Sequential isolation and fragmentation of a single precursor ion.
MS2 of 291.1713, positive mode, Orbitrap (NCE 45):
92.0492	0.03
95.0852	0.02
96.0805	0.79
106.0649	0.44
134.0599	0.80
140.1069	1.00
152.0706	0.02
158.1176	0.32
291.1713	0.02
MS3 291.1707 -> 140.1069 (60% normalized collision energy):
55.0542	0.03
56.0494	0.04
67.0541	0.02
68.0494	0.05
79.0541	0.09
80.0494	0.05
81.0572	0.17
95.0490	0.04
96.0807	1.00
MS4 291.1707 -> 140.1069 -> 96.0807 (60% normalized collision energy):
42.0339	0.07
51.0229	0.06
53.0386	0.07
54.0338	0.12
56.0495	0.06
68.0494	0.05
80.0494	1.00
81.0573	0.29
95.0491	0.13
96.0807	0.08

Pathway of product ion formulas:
C16H23N2O3+ -(C8H9NO2)-> C8H14NO+ -(C2H4O)-> C6H10N+
1. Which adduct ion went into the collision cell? [M+H]+
2. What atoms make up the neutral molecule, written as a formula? C16H22N2O3
3. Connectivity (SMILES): O=C(O)CCC1CCCN(C(=O)CCc2cccnc2)C1
